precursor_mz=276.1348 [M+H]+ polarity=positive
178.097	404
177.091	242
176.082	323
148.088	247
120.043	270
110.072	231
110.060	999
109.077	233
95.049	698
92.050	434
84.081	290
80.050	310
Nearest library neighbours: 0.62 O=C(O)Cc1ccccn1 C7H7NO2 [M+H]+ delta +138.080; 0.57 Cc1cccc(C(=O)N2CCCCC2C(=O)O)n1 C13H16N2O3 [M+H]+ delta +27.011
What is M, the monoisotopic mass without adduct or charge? 275.1270
Which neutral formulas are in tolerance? C6H19ClFN7O2 (+0.9 ppm), C14H17N3O3 (+1.9 ppm), C12H22NO4P (-4.1 ppm); 16 CHNOPSFCl formulas within 10 ppm
Proposed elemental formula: C14H17N3O3
Which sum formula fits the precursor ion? C14H18N3O3+
Peak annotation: 178.097 C9H12N3O+, 176.082 C9H10N3O+, 110.060 C6H8NO+, 109.077 C6H9N2+, 95.049 C6H7O+, 92.050 C6H6N+, 84.081 C5H10N+, 80.050 C5H6N+
RDBE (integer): 8
Which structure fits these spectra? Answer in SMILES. Cc1cc(-c2noc(C3(C)CCC(=O)NC3)n2)c(C)o1
Instrument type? Bruker timsTOF Pro 2
Which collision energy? 60 eV
CCS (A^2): 160.0
